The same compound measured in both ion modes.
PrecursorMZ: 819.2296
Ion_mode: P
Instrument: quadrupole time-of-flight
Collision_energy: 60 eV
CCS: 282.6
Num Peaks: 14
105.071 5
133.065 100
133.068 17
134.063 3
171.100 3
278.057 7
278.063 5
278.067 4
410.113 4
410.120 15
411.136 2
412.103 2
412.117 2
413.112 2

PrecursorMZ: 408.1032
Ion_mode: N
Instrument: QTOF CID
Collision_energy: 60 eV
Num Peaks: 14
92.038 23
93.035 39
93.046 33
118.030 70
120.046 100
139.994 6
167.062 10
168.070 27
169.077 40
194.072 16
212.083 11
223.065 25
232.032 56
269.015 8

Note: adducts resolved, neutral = 409.1112 from 819.2296 as [2M+H]+; 409.1105 from 408.1032 as [M-H]-.
Empirical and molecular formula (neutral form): C21H19N3O4S
For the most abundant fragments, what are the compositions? from the [M-H]- precursor, 223.065 C14H9NO2-, 120.046 C7H6NO-, 118.030 C7H4NO-, 93.046 C5H5N2-, 93.035 C6H5O-
Molecular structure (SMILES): c1ccc2c(c1)OCCC2NC(=O)c1ccc(S(=O)(=O)Nc2ccncc2)cc1
